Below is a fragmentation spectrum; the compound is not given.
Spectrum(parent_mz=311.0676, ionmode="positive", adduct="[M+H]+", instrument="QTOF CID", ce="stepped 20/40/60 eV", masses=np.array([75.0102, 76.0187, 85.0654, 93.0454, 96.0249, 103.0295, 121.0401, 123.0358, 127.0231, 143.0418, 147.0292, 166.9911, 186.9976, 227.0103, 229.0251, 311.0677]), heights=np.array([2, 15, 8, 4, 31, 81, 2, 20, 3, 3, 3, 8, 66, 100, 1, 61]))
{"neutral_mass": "310.0599", "precursor_ion": "C11H14F3N2O3S+", "formula": "C11H13F3N2O3S", "rdbe": "5", "smiles": "CC1(NS(=O)(=O)c2cccnc2C(F)(F)F)CCOC1", "name": "N-(3-methyloxolan-3-yl)-2-(trifluoromethyl)pyridine-3-sulfonamide"}
